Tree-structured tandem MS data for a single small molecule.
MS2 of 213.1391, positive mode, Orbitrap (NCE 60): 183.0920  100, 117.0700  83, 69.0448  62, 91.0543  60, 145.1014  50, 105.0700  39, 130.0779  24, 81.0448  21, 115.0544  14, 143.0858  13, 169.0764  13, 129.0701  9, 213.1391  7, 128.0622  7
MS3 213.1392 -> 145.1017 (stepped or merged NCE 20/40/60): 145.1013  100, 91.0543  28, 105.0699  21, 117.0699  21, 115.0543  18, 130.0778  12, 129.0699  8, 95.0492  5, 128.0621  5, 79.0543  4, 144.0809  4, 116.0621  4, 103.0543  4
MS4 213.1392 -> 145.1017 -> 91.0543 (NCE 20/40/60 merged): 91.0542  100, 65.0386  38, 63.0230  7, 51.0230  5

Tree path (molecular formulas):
C14H17N2+ -(C3H4N2)-> C11H13+ -(C4H6)-> C7H7+
What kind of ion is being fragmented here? [M+H]+
What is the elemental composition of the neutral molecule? C14H16N2
Is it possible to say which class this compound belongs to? Indanes
Annotated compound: Atipamezole
Which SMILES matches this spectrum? C1c2ccccc2CC1(CC)c1cnc[nH]1
